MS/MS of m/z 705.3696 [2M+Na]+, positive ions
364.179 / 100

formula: C20H24FN3O
fragments: 364.179 C20H24FN3NaO+
instrument: Bruker timsTOF Pro 2
collision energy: stepped 20/40/60 eV
ccs: 273.8
